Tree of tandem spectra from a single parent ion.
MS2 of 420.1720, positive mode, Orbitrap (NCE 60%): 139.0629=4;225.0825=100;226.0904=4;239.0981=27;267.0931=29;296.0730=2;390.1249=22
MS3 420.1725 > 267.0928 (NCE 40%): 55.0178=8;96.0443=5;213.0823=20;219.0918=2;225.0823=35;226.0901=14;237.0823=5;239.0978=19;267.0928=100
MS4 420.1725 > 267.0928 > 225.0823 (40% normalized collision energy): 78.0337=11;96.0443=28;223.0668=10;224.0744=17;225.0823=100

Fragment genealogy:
C24H23FN3O3+ -(C8H11NO2)-> C16H12FN2O+ -(C2H2O)-> C14H10FN2+
adduct: [M+H]+
formula: C24H22FN3O3
smiles: COc1ccc(OC)c(NC(=O)CCc2c(-c3ccc(F)cc3)nc3ccccn23)c1
